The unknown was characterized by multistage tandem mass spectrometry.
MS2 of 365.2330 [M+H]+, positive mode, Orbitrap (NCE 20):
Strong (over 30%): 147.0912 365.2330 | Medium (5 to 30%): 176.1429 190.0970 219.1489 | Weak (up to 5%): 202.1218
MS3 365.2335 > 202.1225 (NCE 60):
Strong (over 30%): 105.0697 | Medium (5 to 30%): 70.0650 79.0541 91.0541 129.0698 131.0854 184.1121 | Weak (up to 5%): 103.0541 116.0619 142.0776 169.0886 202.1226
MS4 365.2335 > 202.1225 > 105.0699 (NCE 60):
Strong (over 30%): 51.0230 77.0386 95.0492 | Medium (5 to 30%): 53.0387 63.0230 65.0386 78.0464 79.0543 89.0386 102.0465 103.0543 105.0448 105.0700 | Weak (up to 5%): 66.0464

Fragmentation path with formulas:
C22H29N4O+ -(C9H13N3)-> C13H16NO+ -(C5H7NO)-> C8H9+
FORMULA	C22H28N4O
SMILES	C1CCC(NC(=O)N2CCCC2Cc2ccc(C)cc2)c2cnc(C)nc21
